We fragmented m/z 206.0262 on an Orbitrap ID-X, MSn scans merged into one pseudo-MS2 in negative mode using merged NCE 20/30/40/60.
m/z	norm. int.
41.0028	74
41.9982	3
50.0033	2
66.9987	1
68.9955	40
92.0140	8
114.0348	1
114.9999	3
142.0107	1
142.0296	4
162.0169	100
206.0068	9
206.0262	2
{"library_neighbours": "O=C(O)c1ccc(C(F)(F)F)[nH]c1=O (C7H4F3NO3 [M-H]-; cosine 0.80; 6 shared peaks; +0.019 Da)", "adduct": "[M-H]-", "candidate_formulas": "C10H6FNO3 (+1.5 ppm), C5H9F4NOS (-3.0 ppm), C6H5N7S (+3.7 ppm), C7H7F2NO4 (-4.0 ppm); 6 CHNOPSFCl formulas within 5 ppm", "formula": "C10H6FNO3", "precursor_ion": "C10H5FNO3-", "fragments": "142.0296 C9H4NO-", "rdbe": "8", "groups": "carboxylic acid; benzene ring; aryl fluoride", "smiles": "O=C(O)c1cc(-c2ccc(F)cc2)no1"}
